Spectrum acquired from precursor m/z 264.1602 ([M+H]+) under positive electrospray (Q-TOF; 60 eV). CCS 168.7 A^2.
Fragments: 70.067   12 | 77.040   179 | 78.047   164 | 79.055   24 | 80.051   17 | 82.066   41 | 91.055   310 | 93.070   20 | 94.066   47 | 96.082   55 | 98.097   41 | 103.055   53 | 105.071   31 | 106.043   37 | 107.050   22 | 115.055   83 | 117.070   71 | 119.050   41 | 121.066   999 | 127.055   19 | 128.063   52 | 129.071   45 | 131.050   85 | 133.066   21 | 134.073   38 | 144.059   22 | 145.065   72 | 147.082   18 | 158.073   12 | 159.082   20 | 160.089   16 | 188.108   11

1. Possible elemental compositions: C8H21N7OS (+0.4 ppm), C15H21NO3 (+3.0 ppm), C13H23F2NS (+3.8 ppm), C8H18FN7O2 (+8.8 ppm), C12H25NO3S (-9.8 ppm); 9 CHNOPSFCl formulas within 10 ppm
2. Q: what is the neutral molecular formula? C15H21NO3
3. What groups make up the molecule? carboxylic acid, methoxy, tertiary amine, benzene ring, piperidine
4. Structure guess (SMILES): COc1ccc(CC2CCN(CC(=O)O)CC2)cc1
5. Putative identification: 2-{4-[(4-methoxyphenyl)methyl]piperidin-1-yl}acetic acid
